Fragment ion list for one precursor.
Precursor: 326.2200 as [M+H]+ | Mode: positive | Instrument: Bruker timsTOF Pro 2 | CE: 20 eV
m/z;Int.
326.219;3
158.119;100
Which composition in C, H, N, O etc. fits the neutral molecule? C15H27N5O3. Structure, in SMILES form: COCC1CC(OC)CN1Cc1nnnn1CC1CCOCC1.
